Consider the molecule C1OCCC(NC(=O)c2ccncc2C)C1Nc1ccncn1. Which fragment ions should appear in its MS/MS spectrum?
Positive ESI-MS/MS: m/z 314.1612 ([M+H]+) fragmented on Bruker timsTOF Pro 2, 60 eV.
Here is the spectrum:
strong (>30%): 92.0499 [C6H6N+] 96.0560 [C4H6N3+] 108.0562 [C5H6N3+]
medium (5-30%): 120.0448 [C7H6NO+] 122.0720 [C6H8N3+] 95.0610 [C5H7N2+] 83.0497 [C5H7O+] 81.0452 [C4H5N2+] 150.0666 [C7H8N3O+] 148.0873 [C8H10N3+]
weak (<5%): 120.0563 [C6H6N3+]
